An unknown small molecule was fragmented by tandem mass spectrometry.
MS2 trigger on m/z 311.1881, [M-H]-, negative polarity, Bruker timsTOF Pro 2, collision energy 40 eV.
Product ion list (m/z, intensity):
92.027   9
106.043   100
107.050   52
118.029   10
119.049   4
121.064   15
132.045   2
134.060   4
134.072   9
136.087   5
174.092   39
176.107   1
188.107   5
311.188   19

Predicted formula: C18H24N4O
Structure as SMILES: Cn1c(CN(Cc2cccc(O)c2)CC2CC2)nnc1C1CC1
Annotated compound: 3-({[(5-cyclopropyl-4-methyl-4H-1,2,4-triazol-3-yl)methyl](cyclopropylmethyl)amino}methyl)phenol
